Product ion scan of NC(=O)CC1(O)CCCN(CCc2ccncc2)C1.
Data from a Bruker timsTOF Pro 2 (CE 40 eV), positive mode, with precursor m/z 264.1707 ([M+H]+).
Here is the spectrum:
S [>30%]: m/z 153.1035 [C8H13N2O+] 136.0765 [C8H10NO+] 112.0766 [C6H10NO+] 171.1137 [C8H15N2O2+] 201.1395 [C13H17N2+] 124.0766 [C7H10NO+] 106.0661 [C7H8N+]
M [5-30%]: m/z 96.0819 [C6H10N+] 108.0821 [C7H10N+] 109.0893 [C7H11N+] 81.0709 [C6H9+] 82.0665 [C5H8N+] 110.0972 [C7H12N+] 135.0927 [C8H11N2+] 141.1029 [C7H13N2O+] 94.0660 [C6H8N+]
